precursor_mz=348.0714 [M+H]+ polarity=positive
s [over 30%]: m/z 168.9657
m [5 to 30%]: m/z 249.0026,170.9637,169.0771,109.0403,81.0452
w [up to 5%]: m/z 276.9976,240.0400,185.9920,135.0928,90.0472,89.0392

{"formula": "C16H18BrN3O", "fragments": "168.9657 C7H6Br+, 109.0403 C5H5N2O+, 81.0452 C4H5N2+", "groups": "amide, benzene ring, pyrazole, aryl bromide", "smiles": "O=C(Cc1ccn[nH]1)N(Cc1cccc(Br)c1)CC1CC1", "instrument": "Bruker timsTOF Pro 2", "collision_energy": "40 eV", "ccs": "175.1"}
